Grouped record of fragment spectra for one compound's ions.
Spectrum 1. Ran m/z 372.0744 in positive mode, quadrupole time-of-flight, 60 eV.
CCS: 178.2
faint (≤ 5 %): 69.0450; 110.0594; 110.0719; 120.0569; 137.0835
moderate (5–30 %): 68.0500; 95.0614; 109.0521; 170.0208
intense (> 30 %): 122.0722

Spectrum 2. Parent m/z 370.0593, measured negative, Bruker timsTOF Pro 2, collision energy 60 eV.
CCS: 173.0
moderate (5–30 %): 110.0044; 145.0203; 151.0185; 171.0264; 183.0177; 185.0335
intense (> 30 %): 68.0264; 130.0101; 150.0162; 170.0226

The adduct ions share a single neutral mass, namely 371.0671 from 372.0744 as [M+H]+, 371.0666 from 370.0593 as [M-H]-.
Predicted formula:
C14H12F3N5O2S
Identify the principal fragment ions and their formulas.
from the [M+H]+ precursor, 170.0208 C8H3F3N+, 68.0500 C4H6N+
Name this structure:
4-cyano-N-{5H,6H,7H,8H-[1,2,4]triazolo[1,5-a]pyridin-8-yl}-2-(trifluoromethyl)benzene-1-sulfonamide
Structural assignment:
N#Cc1ccc(S(=O)(=O)NC2CCCn3ncnc32)c(C(F)(F)F)c1
